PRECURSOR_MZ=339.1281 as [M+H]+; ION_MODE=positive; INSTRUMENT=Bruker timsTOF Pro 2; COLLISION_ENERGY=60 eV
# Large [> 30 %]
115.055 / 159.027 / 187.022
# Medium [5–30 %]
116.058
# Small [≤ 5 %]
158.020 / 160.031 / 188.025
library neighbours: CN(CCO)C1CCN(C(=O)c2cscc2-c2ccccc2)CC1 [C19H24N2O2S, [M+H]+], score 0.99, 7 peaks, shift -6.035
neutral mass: 338.1201
formula: C18H18N4OS
precursor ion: C18H19N4OS+
groups: amide, benzene ring, piperidine, thiophene
smiles: O=C(c1sccc1-c1ccccc1)N1CCC(n2cncn2)CC1
name: 1-(3-phenylthiophene-2-carbonyl)-4-(1H-1,2,4-triazol-1-yl)piperidine
